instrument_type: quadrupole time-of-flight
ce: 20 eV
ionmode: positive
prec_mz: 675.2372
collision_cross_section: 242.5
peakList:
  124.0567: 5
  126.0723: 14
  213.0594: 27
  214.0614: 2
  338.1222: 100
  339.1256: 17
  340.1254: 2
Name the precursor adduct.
[2M+H]+
Give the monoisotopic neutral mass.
337.1148
From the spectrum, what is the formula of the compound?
C17H20FNO3S
Determine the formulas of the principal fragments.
338.1222 C17H21FNO3S+
